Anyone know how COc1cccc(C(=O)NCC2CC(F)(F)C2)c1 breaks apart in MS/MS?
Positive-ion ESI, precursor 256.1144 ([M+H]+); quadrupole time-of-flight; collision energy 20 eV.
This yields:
85.0453 4
107.0501 4
109.0654 3
135.0447 100
236.1089 63
256.1150 33
CCS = 156.0
